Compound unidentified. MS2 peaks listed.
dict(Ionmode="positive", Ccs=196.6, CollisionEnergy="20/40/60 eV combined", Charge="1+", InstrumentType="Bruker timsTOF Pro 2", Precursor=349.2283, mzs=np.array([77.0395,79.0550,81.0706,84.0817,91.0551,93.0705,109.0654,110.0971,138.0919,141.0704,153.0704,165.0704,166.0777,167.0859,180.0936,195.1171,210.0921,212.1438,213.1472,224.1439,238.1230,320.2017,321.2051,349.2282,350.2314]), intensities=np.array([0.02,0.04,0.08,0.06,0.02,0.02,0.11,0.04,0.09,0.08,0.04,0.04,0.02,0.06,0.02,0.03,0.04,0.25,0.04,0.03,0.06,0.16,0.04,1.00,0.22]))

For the [M+H]+ case the neutral comes to 349.2283 - 1.0073 = 348.2210 Da.
With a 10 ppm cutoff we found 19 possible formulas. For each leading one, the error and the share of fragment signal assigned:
C20H29FN2O2 -0.8 ppm, 38%
C23H28N2O +2.5 ppm, 68%
C13H26F2N8O +3.6 ppm, 55%
C20H32N2OS -7.2 ppm, 38%
C23H28N2O explains the most fragment signal, so it is taken as the formula (+2.5 ppm, 11 rings plus double bonds).
Diagnostic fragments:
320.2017 C22H26NO+, loss of CH3N
238.1230 C16H16NO+, loss of C7H13N
212.1438 C15H18N+, loss of C8H11NO
167.0859 C13H11+, loss of C10H18N2O
141.0704 C11H9+, loss of C12H20N2O
138.0919 C8H12NO+, loss of C15H17N
109.0654 C7H9O+, loss of C16H20N2
84.0817 C5H10N+, loss of C18H19NO; tetrahydropyridinium (piperidine type)
81.0706 C6H9+, loss of C17H20N2O
Give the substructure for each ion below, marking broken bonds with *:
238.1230 *C(=O)N1CCC(c2cccc3ccccc23)CC1
212.1438 *N1CCC(c2cccc3ccccc23)CC1
141.0704 *C(*)c1cccc2ccccc12
138.0919 *C(=O)C1CC12CCNCC2
Formula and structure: C23H28N2O; O=C(C1CC12CCNCC2)N1CCC(c2cccc3ccccc23)CC1
Spatial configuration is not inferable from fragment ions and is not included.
